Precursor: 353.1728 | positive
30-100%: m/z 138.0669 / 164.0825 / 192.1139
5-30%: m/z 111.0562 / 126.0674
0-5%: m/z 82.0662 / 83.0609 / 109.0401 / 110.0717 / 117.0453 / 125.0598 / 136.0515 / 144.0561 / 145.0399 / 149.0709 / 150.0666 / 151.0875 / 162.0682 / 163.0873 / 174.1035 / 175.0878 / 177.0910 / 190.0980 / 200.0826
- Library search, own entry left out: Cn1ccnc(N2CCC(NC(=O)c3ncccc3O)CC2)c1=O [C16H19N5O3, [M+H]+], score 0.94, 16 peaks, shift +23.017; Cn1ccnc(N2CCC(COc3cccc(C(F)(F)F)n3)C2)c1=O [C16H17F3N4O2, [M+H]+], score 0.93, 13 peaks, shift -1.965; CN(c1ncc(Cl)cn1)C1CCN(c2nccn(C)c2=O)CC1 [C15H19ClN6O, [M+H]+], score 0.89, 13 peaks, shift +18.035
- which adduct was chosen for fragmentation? [M+H]+
- Proposed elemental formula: C18H20N6O2
- Structure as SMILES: Cc1nc(C(=O)NC2CCN(c3nccn(C)c3=O)CC2)ccc1C#N
- MS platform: Bruker timsTOF Pro 2
- Energy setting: 40 eV
- CCS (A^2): 190.3
